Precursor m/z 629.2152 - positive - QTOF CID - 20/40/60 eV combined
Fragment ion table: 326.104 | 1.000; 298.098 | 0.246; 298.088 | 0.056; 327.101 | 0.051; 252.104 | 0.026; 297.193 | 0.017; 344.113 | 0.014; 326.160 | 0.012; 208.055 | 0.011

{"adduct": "[2M+Na]+", "neutral_mass": "303.1132", "formula": "C14H14FN5O2"}
